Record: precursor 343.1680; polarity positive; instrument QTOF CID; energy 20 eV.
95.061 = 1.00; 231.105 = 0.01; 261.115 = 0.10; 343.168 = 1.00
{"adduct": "[M+H]+", "neutral_mass": "342.1604", "formula": "C17H19FN6O", "smiles": "Cn1ccnc1CN1CC(F)CC1CNC(=O)c1ccc(C#N)cn1"}
